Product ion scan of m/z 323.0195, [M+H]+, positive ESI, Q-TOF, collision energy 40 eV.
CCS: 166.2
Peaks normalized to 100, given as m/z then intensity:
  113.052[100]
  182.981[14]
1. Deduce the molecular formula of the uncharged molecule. C14H12BrFN2O
2. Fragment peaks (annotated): 113.052 C5H6FN2+
3. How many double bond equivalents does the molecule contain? 9
4. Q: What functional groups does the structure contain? amide; benzene ring; pyridine; aryl fluoride; aryl bromide
5. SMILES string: Cc1c(Br)cccc1CC(=O)Nc1ccncc1F
